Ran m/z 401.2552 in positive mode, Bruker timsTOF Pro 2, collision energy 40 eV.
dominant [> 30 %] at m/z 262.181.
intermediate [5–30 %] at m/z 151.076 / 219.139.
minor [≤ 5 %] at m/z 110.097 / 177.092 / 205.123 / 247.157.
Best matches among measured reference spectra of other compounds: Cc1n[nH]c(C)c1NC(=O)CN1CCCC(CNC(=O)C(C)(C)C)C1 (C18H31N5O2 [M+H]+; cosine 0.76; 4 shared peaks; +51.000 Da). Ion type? [M+H]+. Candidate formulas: C21H40Cl2F2 (+1.0 ppm), C22H32N4O3 (+1.2 ppm), C22H32F4N2 (-5.6 ppm), C22H37FO3S (+7.9 ppm), C18H36N6S2 (+9.1 ppm); 50 CHNOPSFCl formulas within 10 ppm. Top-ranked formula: C22H32N4O3. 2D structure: COc1cc(CCC2CCN(CC(=O)Nc3cc(C)nn3C)CC2)cc(OC)c1. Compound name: 2-{4-[2-(3,5-dimethoxyphenyl)ethyl]piperidin-1-yl}-N-(1,3-dimethyl-1H-pyrazol-5-yl)acetamide.
